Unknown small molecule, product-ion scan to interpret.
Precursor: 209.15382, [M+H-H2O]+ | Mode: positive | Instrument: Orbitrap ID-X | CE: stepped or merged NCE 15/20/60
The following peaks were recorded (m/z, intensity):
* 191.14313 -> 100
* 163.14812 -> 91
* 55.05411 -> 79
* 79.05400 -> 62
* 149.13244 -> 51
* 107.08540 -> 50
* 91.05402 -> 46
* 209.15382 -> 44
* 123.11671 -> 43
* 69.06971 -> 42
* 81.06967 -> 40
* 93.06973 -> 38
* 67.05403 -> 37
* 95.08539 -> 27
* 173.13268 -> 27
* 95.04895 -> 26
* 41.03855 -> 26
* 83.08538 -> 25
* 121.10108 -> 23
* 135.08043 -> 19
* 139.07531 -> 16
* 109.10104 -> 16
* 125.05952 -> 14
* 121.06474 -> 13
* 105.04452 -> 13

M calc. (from [M+H-H2O]+): 209.15382 + 17.0033 = 226.1571 Da
Within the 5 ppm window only C13H22O3 is returned (error +0.9 ppm, RDBE 3).
Can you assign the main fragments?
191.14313 C13H19O+, loss of water (H2O)
163.14812 C12H19+, loss of formic acid (or H2O + CO) (CH2O2)
149.13244 C11H17+, loss of C2H4O2
79.05400 C6H7+, loss of C7H14O2
55.05411 C4H7+, loss of C9H14O2
The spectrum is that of (2S)-2-(6-hydroxy-6-methyloctyl)-2H-furan-5-one, C13H22O3, SMILES CCC(C)(O)CCCCCC1C=CC(=O)O1.
npclassifier: Polyketides / Miscellaneous polyketides / Miscellaneous polyketides
